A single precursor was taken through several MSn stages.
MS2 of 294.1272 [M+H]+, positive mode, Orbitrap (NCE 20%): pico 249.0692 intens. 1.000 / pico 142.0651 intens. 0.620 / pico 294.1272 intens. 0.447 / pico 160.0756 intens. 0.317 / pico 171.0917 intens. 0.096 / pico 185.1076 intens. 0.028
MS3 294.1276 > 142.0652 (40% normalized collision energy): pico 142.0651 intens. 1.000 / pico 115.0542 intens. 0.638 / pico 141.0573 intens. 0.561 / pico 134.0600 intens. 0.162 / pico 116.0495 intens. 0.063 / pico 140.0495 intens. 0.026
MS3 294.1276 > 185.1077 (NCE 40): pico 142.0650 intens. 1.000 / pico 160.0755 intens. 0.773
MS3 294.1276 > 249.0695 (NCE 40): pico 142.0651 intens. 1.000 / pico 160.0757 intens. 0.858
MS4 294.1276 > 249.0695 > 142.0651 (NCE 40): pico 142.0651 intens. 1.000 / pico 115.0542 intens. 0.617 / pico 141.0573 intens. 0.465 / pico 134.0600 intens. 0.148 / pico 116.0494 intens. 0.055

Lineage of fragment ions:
C14H20N3O2S+ -(C4H12N2O2S)-> C10H8N+
C14H20N3O2S+ -(C2H7NO2S)-> C12H13N2+
C14H20N3O2S+ -(C2H7N)-> C12H13N2O2S+ -(C2H5NO2S)-> C10H8N+
formula	C14H19N3O2S
smiles	CN(C)S(=O)(=O)CCNCc1cccc2cccnc12
name	N,N-dimethyl-2-{[(quinolin-8-yl)methyl]amino}ethane-1-sulfonamide
